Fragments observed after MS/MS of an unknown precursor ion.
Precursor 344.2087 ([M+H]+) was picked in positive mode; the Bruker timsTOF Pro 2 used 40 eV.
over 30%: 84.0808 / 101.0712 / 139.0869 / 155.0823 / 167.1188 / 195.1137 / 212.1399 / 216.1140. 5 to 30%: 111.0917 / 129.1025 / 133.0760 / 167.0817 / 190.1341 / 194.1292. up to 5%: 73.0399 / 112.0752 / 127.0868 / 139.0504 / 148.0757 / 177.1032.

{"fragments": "216.1140 C12H14N3O+; 195.1137 C10H15N2O2+; 167.1188 C9H15N2O+", "formula": "C18H25N5O2", "rdbe": "9", "smiles": "Cc1nc2ccccc2n1CCCNC(=O)NC1CCCCNC1=O"}
